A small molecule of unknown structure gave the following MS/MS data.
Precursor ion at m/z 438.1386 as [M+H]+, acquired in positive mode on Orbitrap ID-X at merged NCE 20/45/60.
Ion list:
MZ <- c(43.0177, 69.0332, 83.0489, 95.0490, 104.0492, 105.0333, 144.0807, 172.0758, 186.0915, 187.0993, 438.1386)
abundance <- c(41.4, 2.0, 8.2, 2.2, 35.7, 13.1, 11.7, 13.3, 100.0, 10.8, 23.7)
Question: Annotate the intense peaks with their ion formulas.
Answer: 187.0993 C12H13NO+, 186.0915 C12H12NO+, 172.0758 C11H10NO+, 144.0807 C10H10N+, 43.0177 C2H3O+
Question: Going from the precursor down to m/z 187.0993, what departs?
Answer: C12H11O4S
Question: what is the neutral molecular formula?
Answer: C24H23NO5S
Question: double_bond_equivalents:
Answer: 14
Question: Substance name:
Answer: Aleglitazar
Question: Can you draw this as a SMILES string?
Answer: COC(Cc1ccc(OCCc2nc(-c3ccccc3)oc2C)c2ccsc12)C(=O)O
